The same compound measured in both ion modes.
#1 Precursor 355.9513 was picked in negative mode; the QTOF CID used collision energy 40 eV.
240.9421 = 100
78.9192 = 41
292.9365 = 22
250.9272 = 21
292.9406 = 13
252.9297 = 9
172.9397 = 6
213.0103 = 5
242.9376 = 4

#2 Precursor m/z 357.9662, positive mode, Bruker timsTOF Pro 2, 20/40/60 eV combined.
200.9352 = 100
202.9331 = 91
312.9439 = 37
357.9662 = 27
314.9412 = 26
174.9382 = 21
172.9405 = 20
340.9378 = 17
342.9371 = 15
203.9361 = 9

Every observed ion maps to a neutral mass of 356.9586 from 355.9513 as [M-H]-; 356.9589 from 357.9662 as [M+H]+.
{"formula": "C12H9BrFN3O2S", "fragments": "from the [M+H]+ precursor, 340.9378 C12H7BrFN2O2S+, 312.9439 C11H7BrFN2OS+, 200.9352 C7H3BrFO+, 172.9405 C6H3BrF+", "smiles": "NC(=O)Cc1csc(NC(=O)c2cc(Br)ccc2F)n1", "name": "5-bromo-N-[4-(carbamoylmethyl)-1,3-thiazol-2-yl]-2-fluorobenzamide"}
